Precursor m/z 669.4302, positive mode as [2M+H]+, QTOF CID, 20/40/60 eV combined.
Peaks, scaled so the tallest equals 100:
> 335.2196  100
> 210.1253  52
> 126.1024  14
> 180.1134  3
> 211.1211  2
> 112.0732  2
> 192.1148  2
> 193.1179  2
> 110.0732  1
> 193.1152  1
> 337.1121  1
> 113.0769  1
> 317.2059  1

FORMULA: C16H26N6O2
GROUPS: alcohol, tertiary amine, piperidine
SMILES: Cc1noc(CC2(O)CCCN(Cc3nnc(C(C)C)n3C)C2)n1
